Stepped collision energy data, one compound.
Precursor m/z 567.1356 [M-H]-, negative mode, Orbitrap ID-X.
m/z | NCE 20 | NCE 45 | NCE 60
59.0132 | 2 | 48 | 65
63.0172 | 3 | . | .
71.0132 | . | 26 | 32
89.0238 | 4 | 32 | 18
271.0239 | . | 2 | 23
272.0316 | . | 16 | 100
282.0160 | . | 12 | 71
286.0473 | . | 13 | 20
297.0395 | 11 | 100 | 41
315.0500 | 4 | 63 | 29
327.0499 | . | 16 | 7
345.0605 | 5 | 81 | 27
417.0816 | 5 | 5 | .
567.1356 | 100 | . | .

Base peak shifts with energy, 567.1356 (C25H27O15-) first, then 272.0316 (C14H8O6-) at the top of the ramp.
Q: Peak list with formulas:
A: 345.0605 C17H13O8-, 327.0499 C17H11O7-, 315.0500 C16H11O7-, 297.0395 C16H9O6-, 286.0473 C15H10O6-, 282.0160 C15H6O6-, 272.0316 C14H8O6-, 271.0239 C14H7O6-
Q: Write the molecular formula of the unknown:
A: C25H28O15
Q: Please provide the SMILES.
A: COc1cc2c(=O)c3c(O)c(C4OC(CO)C(O)C(O)C4OC4OCC(O)(CO)C4O)c(O)cc3oc2cc1O
Q: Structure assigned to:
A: Polygalaxanthone XI
Q: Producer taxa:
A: Polygala tenuifolia
